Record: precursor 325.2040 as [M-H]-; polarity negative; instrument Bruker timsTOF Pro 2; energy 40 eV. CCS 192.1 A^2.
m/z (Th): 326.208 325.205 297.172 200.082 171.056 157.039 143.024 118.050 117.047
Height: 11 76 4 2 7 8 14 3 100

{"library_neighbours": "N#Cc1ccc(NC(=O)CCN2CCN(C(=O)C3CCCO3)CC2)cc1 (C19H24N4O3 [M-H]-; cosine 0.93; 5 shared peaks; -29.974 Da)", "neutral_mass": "326.2107", "formula": "C19H26N4O", "precursor_ion": "C19H25N4O-", "neutral_losses": "C2H4 (ethylene) to 297.172", "smiles": "N#Cc1cccc(NC(=O)CCN2CCC(N3CCCC3)CC2)c1"}
